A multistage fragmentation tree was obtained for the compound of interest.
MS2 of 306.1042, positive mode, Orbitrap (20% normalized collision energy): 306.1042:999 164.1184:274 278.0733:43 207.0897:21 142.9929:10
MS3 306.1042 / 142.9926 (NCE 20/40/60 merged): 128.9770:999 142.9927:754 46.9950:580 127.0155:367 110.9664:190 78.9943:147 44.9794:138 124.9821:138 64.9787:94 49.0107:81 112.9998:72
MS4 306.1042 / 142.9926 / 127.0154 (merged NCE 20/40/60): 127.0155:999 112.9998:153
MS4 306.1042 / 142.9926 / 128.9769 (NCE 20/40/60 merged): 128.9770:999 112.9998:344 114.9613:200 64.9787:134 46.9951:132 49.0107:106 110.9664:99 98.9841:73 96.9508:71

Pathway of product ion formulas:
C11H21N3O3PS+, minus C9H13N3 gives C2H8O3PS+, minus CH2 gives CH6O3PS+
{"adduct": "[M+H]+", "formula": "C11H20N3O3PS", "class": "Organic acids and derivatives > Organic thiophosphoric acids and derivatives > Thiophosphoric acid esters", "smiles": "CCN(CC)c1nc(C)cc(OP(=S)(OC)OC)n1", "name": "Pirimiphos-methyl"}
